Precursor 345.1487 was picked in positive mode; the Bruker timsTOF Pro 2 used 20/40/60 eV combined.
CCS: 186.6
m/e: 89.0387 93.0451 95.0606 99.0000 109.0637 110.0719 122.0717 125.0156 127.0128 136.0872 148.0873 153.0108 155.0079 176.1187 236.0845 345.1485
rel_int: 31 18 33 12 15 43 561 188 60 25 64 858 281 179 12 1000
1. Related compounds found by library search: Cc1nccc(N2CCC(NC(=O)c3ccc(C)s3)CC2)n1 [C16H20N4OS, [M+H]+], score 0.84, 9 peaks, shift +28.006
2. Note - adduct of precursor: [M+H]+
3. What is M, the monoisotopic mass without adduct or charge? 344.1404
4. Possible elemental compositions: C15H24N2O5S (+2.4 ppm), C18H21ClN4O (+3.0 ppm), C20H24O3S (-9.3 ppm); 70 CHNOPSFCl formulas within 10 ppm
5. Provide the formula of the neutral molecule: C18H21ClN4O
6. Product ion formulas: 176.1187 C10H14N3+; 153.0108 C8H6ClO+; 148.0873 C8H10N3+; 125.0156 C7H6Cl+; 122.0717 C6H8N3+; 110.0719 C5H8N3+; 95.0606 C5H7N2+; 89.0387 C7H5+
7. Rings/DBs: 10
8. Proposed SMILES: Cc1cc(N2CCC(NC(=O)c3cccc(C)c3Cl)CC2)ncn1
